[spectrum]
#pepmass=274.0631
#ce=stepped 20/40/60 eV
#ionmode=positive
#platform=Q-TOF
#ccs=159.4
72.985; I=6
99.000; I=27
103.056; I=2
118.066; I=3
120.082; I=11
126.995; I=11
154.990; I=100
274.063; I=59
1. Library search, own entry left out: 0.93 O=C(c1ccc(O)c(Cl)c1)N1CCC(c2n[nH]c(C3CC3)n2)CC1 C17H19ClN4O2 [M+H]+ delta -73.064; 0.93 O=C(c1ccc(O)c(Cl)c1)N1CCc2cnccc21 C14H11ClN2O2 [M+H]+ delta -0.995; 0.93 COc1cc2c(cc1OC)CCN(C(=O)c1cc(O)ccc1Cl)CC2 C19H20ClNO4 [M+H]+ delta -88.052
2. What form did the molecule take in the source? [M+H]+
3. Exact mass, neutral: 273.0557
4. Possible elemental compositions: C15H12ClNO2 (+0.6 ppm), C13H8F5N (-6.8 ppm), C13H11ClF3N (+9.6 ppm); 36 CHNOPSFCl formulas within 10 ppm
5. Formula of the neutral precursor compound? C15H12ClNO2
6. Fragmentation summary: 154.990 C7H4ClO2+, 126.995 C6H4ClO+, 120.082 C8H10N+, 99.000 C5H4Cl+
7. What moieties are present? amide, phenol, benzene ring, aryl chloride
8. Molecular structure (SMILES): Oc1ccc(C(=O)N2CCc3ccccc32)cc1Cl
